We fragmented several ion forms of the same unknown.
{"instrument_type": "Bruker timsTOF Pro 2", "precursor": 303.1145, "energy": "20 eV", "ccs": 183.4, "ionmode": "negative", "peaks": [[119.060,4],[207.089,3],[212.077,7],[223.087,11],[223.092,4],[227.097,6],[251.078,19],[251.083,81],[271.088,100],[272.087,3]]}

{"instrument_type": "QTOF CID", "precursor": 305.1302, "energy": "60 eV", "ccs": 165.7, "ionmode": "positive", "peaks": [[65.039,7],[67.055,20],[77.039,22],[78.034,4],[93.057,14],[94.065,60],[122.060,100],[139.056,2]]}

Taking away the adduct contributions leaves 304.1218 from 303.1145 as [M-H]-; 304.1229 from 305.1302 as [M+H]+.
formula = C16H17FN2O3
fragments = from the [M+H]+ precursor, 122.060 C7H8NO+, 94.065 C6H8N+, 93.057 C6H7N+, 77.039 C6H5+, 65.039 C5H5+
smiles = COC(=O)C(NC(=O)c1[nH]c(C)cc1C)c1ccccc1F
